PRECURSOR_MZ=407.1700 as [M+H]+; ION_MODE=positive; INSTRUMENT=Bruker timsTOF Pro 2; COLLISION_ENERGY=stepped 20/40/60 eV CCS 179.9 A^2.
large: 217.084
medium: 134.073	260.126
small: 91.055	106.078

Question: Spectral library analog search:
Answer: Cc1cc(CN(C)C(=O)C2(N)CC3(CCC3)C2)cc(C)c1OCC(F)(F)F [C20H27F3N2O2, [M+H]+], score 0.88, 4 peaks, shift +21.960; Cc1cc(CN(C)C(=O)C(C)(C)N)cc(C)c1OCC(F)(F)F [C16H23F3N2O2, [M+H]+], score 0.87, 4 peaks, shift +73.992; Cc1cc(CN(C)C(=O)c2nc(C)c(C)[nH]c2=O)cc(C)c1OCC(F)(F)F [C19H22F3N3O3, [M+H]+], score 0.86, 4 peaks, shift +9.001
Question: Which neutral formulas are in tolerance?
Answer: C11H23F4N8O2P (+2.3 ppm), C20H21F3N4O2 (+2.6 ppm), C13H31ClN4O6S (-6.3 ppm), C12H23ClN10O4 (+8.6 ppm); 147 CHNOPSFCl formulas within 10 ppm
Question: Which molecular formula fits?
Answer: C20H21F3N4O2
Question: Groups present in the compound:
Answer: tertiary amine; benzene ring; pyridine; trifluoromethyl
Question: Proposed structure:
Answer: Cc1cc(CN(C)Cc2nc(-c3ccccn3)no2)cc(C)c1OCC(F)(F)F
